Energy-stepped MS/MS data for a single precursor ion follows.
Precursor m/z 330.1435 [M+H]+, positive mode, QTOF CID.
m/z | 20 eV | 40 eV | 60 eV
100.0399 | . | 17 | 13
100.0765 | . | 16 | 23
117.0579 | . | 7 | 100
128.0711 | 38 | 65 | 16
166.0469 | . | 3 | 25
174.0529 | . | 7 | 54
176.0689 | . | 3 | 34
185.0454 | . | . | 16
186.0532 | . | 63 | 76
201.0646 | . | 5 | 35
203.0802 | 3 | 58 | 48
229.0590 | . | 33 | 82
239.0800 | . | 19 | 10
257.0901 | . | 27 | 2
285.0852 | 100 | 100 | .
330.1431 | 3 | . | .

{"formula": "C15H18F3N3O2", "smiles": "CCNC(=O)CCC(=O)N1CCc2ncc(C(F)(F)F)cc2C1"}
